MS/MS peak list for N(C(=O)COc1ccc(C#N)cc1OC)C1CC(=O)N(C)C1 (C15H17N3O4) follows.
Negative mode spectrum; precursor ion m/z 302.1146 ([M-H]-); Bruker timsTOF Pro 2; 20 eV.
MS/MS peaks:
Dominant (> 30 %): 148.0404 | Intermediate (5–30 %): 133.0164 145.0411 173.0355 242.0933 | Minor (≤ 5 %): 117.0471
